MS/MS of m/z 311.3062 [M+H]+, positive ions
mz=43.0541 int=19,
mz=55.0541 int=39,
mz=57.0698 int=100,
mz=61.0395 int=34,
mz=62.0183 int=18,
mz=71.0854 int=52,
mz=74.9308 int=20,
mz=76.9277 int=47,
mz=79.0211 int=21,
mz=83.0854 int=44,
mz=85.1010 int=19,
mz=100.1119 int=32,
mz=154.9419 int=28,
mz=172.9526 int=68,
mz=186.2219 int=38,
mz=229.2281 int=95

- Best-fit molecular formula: C19H38N2O
- Formula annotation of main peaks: 229.2281 C13H29N2O+, 186.2219 C12H28N+, 100.1119 C6H14N+, 83.0854 C6H11+, 71.0854 C5H11+, 61.0395 CH5N2O+, 57.0698 C4H9+, 55.0541 C4H7+
- Key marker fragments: 57.0698 = butyl cation
- Deduced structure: CCCCCCCCCCCCNC(=O)NC1CCCCC1
- Best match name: 1-cyclohexyl-3-dodecylurea
- MS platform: Orbitrap ID-X
- Collision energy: NCE 45%
